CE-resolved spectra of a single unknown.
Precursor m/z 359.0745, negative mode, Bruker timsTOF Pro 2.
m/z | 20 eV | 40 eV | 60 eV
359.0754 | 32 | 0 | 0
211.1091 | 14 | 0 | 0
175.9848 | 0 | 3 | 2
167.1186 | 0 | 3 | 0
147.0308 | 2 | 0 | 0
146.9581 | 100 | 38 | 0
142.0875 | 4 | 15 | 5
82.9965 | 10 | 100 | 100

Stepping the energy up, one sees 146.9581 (C4H3O2S2-) lose its lead to 82.9965 (C4H3S-).
1. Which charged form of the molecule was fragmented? [M-H]-
2. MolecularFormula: C14H20N2O5S2
3. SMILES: CN(CC(=O)NC1(C(=O)O)CCCCC1)S(=O)(=O)c1cccs1
